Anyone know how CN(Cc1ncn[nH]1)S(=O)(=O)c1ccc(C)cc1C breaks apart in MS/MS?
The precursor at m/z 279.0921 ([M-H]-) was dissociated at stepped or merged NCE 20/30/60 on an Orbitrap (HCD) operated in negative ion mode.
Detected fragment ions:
+++ (> 30 %): 198.0592
++ (5–30 %): 63.9621 64.9699 93.9966 279.0918
+ (≤ 5 %): 92.9889 134.0975
